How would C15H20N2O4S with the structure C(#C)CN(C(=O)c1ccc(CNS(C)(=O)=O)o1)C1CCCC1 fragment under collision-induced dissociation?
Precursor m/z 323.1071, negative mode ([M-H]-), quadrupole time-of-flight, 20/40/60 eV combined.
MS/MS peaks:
**Dominant (30-100%)** 93.996 323.106
**Intermediate (5-30%)** 78.986 118.031 146.025
**Minor (0-5%)** 63.962 78.973 147.033
